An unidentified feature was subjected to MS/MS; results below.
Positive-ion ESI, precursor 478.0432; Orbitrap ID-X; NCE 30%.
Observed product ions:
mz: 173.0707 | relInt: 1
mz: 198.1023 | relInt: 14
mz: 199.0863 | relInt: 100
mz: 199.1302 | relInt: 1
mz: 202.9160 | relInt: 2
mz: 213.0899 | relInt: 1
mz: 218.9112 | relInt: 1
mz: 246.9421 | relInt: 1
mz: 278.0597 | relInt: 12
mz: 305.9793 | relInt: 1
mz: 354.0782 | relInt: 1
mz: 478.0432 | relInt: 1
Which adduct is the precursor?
[M+H]+
Formula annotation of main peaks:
278.0597 C12H12N3O3S+; 199.0863 C12H11N2O+; 198.1023 C12H12N3+
Deduce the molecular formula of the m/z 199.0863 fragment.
C12H11N2O+
Deduce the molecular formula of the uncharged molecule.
C20H20BrN3O4S
Functional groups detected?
sulfonamide, benzene ring, aryl bromide
Output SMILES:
CCOc1ccc(Br)cc1S(=O)(=O)NCCn1nc(-c2ccccc2)ccc1=O
